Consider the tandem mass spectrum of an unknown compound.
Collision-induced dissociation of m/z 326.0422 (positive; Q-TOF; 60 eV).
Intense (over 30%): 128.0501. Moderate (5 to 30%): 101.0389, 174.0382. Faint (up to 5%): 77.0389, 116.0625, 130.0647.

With [M+H]+ as the ion type, we get M = 326.0422 - 1.0073 = 325.0349.
Against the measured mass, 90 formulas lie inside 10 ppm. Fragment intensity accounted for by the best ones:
C13H12NO7P -0.7 ppm, 100%
C12H8FN3O7 +0.9 ppm, 100%
C14H12ClNO6 -1.2 ppm, 100%
C16H11N3OS2 +1.8 ppm, 100%
C10H9Cl2N9 -2.7 ppm, 100%
Fragment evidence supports C16H11N3OS2 and C10H9Cl2N9 equally; accepted formula C16H11N3OS2 at +1.8 ppm with RDBE 13.
The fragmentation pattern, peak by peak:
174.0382 C10H8NS+, loss of C6H4N2OS
130.0647 C9H8N+, loss of C7H4N2OS2
128.0501 C9H6N+, loss of C7H6N2OS2
Substructures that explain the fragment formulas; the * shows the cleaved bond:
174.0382 *CSc1ccc2ccccc2n1
130.0647 *c1ccc2ccccc2n1
128.0501 *c1ccc2ccccc2n1
The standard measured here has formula C16H11N3OS2 and structure n1oc(CSc2ccc3ccccc3n2)nc1-c1cccs1.
